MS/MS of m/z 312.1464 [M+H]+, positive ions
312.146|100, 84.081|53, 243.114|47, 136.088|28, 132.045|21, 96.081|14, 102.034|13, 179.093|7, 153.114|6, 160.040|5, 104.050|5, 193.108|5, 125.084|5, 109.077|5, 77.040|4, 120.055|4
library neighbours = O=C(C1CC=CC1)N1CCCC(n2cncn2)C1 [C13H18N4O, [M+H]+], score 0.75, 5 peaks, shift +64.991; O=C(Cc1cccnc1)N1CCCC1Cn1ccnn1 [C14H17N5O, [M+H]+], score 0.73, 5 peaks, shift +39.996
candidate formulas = C16H17N5O2 (+2.9 ppm), C10H19F2N5O4 (-4.5 ppm), C13H23F2NO3S (+7.9 ppm), C14H27Cl2NO2 (-8.9 ppm); 28 CHNOPSFCl formulas within 10 ppm
formula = C16H17N5O2
fragments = 243.114 C14H15N2O2+, 179.093 C8H11N4O+, 153.114 C7H13N4+, 136.088 C7H10N3+, 132.045 C8H6NO+, 102.034 C7H4N+, 96.081 C6H10N+, 84.081 C5H10N+
groups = amide, nitrile, benzene ring, piperidine
smiles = N#Cc1ccccc1OCC(=O)N1CCCCC1c1nc[nH]n1
instrument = Bruker timsTOF Pro 2
collision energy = 20/40/60 eV combined
ccs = 167.8
